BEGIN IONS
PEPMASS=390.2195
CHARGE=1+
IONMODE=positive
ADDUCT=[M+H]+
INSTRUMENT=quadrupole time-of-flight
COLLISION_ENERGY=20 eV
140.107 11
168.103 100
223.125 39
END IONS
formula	C21H28FN3O3
smiles	C1CCCC(C(=O)N2CCC(C(=O)Nc3ccc(F)cc3)CC2)N1C(=O)CC
